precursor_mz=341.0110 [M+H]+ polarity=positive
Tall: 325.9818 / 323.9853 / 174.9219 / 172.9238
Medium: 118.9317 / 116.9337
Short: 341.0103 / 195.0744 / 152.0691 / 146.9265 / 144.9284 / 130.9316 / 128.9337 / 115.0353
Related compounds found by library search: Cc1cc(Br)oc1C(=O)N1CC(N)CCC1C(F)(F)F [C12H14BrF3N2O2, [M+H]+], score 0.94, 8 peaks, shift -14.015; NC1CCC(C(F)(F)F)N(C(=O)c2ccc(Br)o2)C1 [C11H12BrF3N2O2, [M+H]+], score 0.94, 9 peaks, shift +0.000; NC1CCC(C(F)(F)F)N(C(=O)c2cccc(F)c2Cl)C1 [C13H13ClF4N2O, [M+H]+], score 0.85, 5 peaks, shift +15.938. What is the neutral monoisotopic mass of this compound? 340.0034. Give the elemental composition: C11H12BrF3N2O2. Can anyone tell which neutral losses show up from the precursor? H3N (ammonia) to 323.9853. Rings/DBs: 5. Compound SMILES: NC1CCC(C(F)(F)F)N(C(=O)c2occc2Br)C1. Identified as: 1-(3-bromofuran-2-carbonyl)-6-(trifluoromethyl)piperidin-3-amine. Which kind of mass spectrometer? Bruker timsTOF Pro 2. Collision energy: stepped 20/40/60 eV. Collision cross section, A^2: 157.7.
